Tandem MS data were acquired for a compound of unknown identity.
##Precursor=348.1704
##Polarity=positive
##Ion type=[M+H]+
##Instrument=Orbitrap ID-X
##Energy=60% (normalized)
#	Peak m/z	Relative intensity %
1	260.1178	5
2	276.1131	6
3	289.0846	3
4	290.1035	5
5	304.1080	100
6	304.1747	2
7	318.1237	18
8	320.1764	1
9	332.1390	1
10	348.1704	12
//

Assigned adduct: [M+H]+. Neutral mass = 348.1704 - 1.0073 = 347.1631 Da.
A 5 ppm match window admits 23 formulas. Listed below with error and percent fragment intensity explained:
C13H22F5N3O2 -0.3 ppm, 94%
C11H19F2N9O2 +0.4 ppm, 94%
C21H21N3O2 -0.7 ppm, 95%
Fragment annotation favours C21H21N3O2, with a -0.7 ppm error and RDBE of 13.
My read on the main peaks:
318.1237 C19H16N3O2+, loss of C2H6
304.1080 C18H14N3O2+, loss of C3H8
289.0846 C17H11N3O2+, loss of C4H11
276.1131 C17H14N3O+, loss of C4H8O
260.1178 C17H14N3+, loss of C4H8O2
What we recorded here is Coumarin 30, with formula C21H21N3O2 and SMILES CCN(CC)c1ccc2cc(-c3nc4ccccc4n3C)c(=O)oc2c1.
So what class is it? Phenylpropanoids and polyketides / Coumarins and derivatives
